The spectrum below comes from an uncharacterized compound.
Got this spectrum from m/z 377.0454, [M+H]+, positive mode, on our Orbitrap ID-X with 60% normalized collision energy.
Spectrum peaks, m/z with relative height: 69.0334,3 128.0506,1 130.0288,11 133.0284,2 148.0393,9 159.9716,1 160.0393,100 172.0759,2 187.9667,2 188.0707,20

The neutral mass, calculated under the [M+H]+ assumption, is 377.0454 - 1.0073 = 376.0381 Da.
94 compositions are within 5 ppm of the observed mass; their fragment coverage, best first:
C12H11F2N4O6P -0.8 ppm, 100%
C9H9F5N6O3S +1.1 ppm, 100%
C18H14Cl2N2O3 -0.1 ppm, 99%
Candidate C18H14Cl2N2O3 preferred (-0.1 ppm, RDBE 12); candidates such as C12H11F2N4O6P achieve the same coverage only with more heteroatom kinds.
Consistent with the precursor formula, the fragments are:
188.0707 C11H10NO2+, loss of C7H5Cl2NO
160.0393 C9H6NO2+, loss of C9H9Cl2NO
148.0393 C8H6NO2+, loss of C10H9Cl2NO
130.0288 C8H4NO+, loss of C10H11Cl2NO2
In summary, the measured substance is O=C1c2ccccc2C(=O)N1CCCC(=O)Nc1cccc(Cl)c1Cl, of composition C18H14Cl2N2O3.
